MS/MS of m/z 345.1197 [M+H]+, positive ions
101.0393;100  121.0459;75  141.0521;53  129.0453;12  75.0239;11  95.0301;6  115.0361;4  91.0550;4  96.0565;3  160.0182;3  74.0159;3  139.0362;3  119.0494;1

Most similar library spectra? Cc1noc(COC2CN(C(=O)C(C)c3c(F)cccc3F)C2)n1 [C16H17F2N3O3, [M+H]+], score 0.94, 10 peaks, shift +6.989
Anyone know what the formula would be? C14H18F2N4O2S
Q: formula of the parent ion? C14H19F2N4O2S+
Major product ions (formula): 141.0521 C8H7F2+, 115.0361 C6H5F2+
Suggested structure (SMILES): CC(c1ccc(F)cc1F)n1cc(CCS(=O)(=O)N(C)C)nn1
Instrument: Bruker timsTOF Pro 2
Which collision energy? 60 eV
CCS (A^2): 177.3
